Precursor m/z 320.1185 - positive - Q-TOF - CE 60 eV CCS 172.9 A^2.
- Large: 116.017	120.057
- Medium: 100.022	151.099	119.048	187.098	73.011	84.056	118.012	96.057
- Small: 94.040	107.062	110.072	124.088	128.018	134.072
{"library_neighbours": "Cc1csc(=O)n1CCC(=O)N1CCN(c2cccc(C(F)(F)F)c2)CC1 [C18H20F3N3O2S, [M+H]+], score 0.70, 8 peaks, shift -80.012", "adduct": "[M+H]+", "formula": "C14H17N5O2S", "fragments": "187.098 C10H11N4+, 151.099 C7H11N4+, 120.057 C6H6N3+, 116.017 C4H6NOS+, 100.022 C4H6NS+", "smiles": "Cc1csc(=O)n1CCC(=O)Nc1ccn(CCCC#N)n1"}
